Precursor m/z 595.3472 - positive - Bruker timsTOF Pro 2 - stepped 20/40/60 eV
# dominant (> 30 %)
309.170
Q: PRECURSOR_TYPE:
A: [2M+Na]+
Q: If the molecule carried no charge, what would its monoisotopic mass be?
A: 286.1794
Q: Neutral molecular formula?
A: C16H22N4O
